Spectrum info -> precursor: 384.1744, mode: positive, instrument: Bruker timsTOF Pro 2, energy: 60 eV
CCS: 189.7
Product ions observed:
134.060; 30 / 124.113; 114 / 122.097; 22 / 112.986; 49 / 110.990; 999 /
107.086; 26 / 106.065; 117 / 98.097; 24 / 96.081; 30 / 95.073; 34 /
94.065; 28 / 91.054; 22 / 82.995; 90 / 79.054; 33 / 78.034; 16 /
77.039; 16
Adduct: [M+H]+
Formula: C21H25N3O2S
Smiles: O=C(CCc1cccnc1)NC1(C2CCCN(C(=O)c3ccsc3)C2)CC1
